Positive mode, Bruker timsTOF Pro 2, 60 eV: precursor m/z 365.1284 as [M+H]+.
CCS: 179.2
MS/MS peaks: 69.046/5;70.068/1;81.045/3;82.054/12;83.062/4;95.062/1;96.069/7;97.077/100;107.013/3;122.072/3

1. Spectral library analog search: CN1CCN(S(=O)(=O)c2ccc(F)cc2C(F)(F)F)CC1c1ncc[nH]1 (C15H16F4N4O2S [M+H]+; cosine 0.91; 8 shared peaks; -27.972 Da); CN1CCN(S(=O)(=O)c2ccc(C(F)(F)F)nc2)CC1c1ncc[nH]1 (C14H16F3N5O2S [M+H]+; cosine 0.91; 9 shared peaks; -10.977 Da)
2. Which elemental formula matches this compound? C16H20N4O4S
3. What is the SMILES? CN1CCN(S(=O)(=O)c2cccc3c2OCCO3)CC1c1ncc[nH]1
4. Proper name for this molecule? 4-(2,3-dihydro-1,4-benzodioxine-5-sulfonyl)-2-(1H-imidazol-2-yl)-1-methylpiperazine
